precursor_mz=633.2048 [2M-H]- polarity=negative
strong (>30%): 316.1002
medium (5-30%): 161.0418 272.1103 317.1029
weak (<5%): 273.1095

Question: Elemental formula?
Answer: C17H16FNO4
Question: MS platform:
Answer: Bruker timsTOF Pro 2
Question: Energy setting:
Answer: 20/40/60 eV combined
Question: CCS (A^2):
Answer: 228.9
